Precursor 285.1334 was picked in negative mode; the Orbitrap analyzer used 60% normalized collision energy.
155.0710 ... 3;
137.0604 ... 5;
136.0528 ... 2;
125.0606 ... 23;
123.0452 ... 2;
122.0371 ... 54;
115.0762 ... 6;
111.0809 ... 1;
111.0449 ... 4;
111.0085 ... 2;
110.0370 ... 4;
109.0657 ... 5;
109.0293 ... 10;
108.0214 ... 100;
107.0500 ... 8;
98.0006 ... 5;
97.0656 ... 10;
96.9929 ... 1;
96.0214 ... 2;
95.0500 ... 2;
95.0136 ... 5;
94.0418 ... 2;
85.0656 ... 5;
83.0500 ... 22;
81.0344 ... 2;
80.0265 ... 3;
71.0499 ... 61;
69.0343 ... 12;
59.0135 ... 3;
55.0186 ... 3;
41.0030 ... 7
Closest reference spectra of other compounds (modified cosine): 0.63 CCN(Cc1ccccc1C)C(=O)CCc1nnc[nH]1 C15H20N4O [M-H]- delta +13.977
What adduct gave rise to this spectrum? [M-H]-
Which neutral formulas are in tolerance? C15H23FO2S (+1.4 ppm), C12H24F2O3S (-2.6 ppm), C14H22O6 (-3.4 ppm), C10H24ClFN4S (+4.4 ppm); 11 CHNOPSFCl formulas within 5 ppm
From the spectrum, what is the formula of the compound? C14H22O6
Formula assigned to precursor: C14H21O6-
Major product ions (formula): 125.0606 C7H9O2-, 122.0371 C7H6O2-, 109.0293 C6H5O2-, 108.0214 C6H4O2-, 97.0656 C6H9O-, 83.0500 C5H7O-, 71.0499 C4H7O-, 69.0343 C4H5O-
Assigned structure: COC(=O)C(C)(CC)C(=O)CC1C(=O)OC(C)(O)C1C
Q: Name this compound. methyl 2-ethyl-4-[(3R,4R,5S)-5-hydroxy-4,5-dimethyl-2-oxooxolan-3-yl]-2-methyl-3-oxobutanoate
Most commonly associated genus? Curvularia
